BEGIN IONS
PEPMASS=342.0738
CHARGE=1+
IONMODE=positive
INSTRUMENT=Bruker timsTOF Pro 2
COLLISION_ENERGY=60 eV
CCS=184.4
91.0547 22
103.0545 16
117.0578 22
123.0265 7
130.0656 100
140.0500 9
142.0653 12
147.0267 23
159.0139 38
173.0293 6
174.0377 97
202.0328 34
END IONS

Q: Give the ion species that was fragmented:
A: [M+H]+
Q: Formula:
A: C17H15N3OS2
Q: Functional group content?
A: amide; benzene ring; thiazole
Q: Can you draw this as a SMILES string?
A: Cc1ccc(-c2nc(C(=O)Nc3nc4c(s3)CCC4)cs2)cc1
